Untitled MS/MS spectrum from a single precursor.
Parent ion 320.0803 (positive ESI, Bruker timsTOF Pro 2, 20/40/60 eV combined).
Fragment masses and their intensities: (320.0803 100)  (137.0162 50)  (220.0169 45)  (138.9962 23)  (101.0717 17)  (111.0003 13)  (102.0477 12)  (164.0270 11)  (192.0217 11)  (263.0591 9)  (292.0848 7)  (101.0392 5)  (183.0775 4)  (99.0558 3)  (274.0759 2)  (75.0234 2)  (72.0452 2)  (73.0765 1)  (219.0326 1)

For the [M+H]+ case the neutral comes to 320.0803 - 1.0073 = 319.0730 Da.
formula_candidates=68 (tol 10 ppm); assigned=C15H14ClN3O3; error=+2.1 ppm; rdbe=10
Fragment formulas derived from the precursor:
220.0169 C11H7ClNO2+, loss of C4H8N2O
192.0217 C10H7ClNO+, loss of C5H8N2O2
164.0270 C9H7ClN+, loss of C6H8N2O3
111.0003 C6H4Cl+, loss of C9H11N3O3
101.0717 C4H9N2O+, loss of C11H6ClNO2
Note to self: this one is O=C1CN(C(=O)Cc2coc(-c3ccc(Cl)cc3)n2)CCN1, C15H14ClN3O3.
